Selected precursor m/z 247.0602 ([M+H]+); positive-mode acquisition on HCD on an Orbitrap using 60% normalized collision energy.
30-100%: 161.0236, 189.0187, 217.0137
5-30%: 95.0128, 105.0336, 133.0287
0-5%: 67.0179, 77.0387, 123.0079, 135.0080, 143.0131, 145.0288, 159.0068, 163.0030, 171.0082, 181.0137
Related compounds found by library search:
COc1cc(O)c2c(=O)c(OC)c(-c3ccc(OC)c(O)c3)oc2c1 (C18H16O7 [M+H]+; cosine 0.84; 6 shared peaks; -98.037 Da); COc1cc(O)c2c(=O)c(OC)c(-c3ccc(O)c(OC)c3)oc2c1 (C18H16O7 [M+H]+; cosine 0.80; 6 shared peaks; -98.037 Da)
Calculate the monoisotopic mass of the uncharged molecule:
246.0528
State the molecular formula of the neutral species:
C13H10O5
Which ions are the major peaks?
217.0137 C11H5O5+, 189.0187 C10H5O4+, 77.0387 C6H5+
Precursor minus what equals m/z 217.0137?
C2H6
Telltale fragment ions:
77.0387 = phenyl
Molecule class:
Phenylpropanoids and polyketides > Coumarins and derivatives > Furanocoumarins
Metabolite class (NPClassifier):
Shikimates and Phenylpropanoids / Coumarins / Furocoumarins
Record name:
Isopimpinellin
Output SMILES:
COc1c2ccoc2c(OC)c2oc(=O)ccc12
Where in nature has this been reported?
Apium graveolens, Toddalia asiatica, Ruta graveolens and 77 more
